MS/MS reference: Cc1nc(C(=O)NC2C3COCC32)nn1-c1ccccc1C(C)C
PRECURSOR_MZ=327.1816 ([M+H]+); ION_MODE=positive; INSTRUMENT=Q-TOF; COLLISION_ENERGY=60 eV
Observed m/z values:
strong (>30%): 91.0549 [C7H7+] 158.0953
medium (5-30%): 77.0393 [C6H5+] 115.0551 117.0568 118.0652 119.0623 133.0836 143.0708 144.0759 170.0720 [C10H8N3+] 228.1142 [C13H14N3O+]
weak (<5%): 140.0500 142.0659
Ion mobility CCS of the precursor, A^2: 187.3
